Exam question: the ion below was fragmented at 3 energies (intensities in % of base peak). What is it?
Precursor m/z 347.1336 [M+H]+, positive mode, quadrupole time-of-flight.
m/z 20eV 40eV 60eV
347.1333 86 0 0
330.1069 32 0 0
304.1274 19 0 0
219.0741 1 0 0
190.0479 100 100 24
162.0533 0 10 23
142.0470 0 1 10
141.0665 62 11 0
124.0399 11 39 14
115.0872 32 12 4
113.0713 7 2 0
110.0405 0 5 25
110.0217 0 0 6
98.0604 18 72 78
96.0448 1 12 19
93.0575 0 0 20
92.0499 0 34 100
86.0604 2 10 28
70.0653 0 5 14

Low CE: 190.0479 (C8H7F3NO+) most intense. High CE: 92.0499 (C6H6N+) most intense.
Main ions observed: 330.1069 C14H15F3N3O3+, 304.1274 C13H17F3N3O2+, 190.0479 C8H7F3NO+, 162.0533 C7H7F3N+, 115.0872 C5H11N2O+, 98.0604 C5H8NO+, 96.0448 C5H6NO+, 92.0499 C6H6N+
Elemental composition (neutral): C14H17F3N4O3
Canonical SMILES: NC(=O)C1CCN(C(=O)NCc2cccnc2OCC(F)(F)F)C1
